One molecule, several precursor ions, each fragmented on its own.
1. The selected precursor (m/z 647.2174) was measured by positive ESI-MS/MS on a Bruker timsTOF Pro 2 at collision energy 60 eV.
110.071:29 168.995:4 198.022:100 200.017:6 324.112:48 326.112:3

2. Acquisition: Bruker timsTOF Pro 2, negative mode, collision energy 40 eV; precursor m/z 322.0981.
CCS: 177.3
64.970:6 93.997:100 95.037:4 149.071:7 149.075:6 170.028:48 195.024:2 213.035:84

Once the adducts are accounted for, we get 323.1051 from 647.2174 as [2M+H]+, 323.1054 from 322.0981 as [M-H]-.
formula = C13H17N5O3S
fragments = from the [2M+H]+ precursor, 324.112 C13H18N5O3S+; 198.022 C8H8NO3S+; 168.995 C7H5O3S+; 110.071 C5H8N3+
smiles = CCn1cnnc1CNC(=O)c1cccc(S(=O)(=O)NC)c1
